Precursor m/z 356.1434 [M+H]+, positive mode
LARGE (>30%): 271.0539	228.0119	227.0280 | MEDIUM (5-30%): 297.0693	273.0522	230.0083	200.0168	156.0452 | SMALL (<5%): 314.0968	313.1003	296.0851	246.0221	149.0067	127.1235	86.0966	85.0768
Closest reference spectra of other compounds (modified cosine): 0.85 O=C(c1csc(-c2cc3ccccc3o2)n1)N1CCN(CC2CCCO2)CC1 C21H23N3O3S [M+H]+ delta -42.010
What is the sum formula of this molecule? C19H21N3O2S
Identify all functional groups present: amide, tertiary amine, benzene ring, piperazine, furan, thiazole
SMILES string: CC(C)N1CCN(C(=O)c2csc(-c3cc4ccccc4o3)n2)CC1
Instrument: Bruker timsTOF Pro 2
Energy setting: 40 eV
CCS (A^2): 184.8
